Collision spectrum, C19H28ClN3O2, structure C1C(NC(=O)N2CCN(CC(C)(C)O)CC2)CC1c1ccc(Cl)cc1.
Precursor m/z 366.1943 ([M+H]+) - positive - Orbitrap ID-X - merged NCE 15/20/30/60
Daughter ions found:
strong (>30%): 141.1385 [C8H17N2+] 159.1492 [C8H19N2O+]
medium (5-30%): 56.0492 [C3H6N+] 85.0757 [C4H9N2+] 86.0961 [C5H12N+] 98.0961 [C6H12N+] 112.1117 [C7H14N+] 366.1954 [C19H29ClN3O2+]
weak (<5%): 70.0648 [C4H8N+] 84.0679 [C4H8N2+] 147.0802 256.1317
